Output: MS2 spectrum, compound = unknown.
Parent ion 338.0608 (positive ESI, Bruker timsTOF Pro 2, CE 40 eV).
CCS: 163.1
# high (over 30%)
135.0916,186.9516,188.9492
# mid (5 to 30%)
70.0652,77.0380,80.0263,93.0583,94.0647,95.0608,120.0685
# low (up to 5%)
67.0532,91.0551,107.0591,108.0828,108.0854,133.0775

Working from [M+H]+: M = 338.0608 - 1.0073 = 337.0535 Da.
Allowing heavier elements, C13H16BrN5O fits at -0.9 ppm (RDBE 8).
Product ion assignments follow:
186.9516 C5H4BrN2O+, loss of C8H13N3
135.0916 C8H11N2+, loss of C5H6BrN3O
120.0685 C7H8N2+, loss of C6H9BrN3O
108.0828 C7H10N+, loss of C6H7BrN4O
95.0608 C5H7N2+, loss of C8H10BrN3O
94.0647 C6H8N+, loss of C7H9BrN4O
93.0583 C6H7N+, loss of C7H10BrN4O
70.0652 C4H8N+, loss of C9H9BrN4O; pyrrolinium (proline/pyrrolidine immonium)
Bond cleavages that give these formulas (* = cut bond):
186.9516 *C(=O)c1[nH]nc(C)c1Br
135.0916 *CCCC(*)c1cnn(C)c1
120.0685 *CCC(*)c1cnn(C)c1
95.0608 *C(*)c1cnn(C)c1
Taken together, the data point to c1c(C2CCCN2C(=O)c2[nH]nc(C)c2Br)cnn1C (C13H16BrN5O).
